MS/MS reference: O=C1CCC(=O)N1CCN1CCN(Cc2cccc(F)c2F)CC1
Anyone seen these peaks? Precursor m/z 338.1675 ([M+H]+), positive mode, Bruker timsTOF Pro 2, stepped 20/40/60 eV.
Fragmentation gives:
# +++ (30-100%)
99.092 [C5H11N2+] / 338.168 [C17H22F2N3O2+]
# ++ (5-30%)
98.061 [C5H8NO+] / 126.056 [C6H8NO2+] / 127.036 [C7H5F2+]
# + (0-5%)
70.066 [C4H8N+] / 84.069 [C4H8N2+] / 97.076 [C5H9N2+] / 169.098 [C8H13N2O2+] / 170.078 [C9H10F2N+]
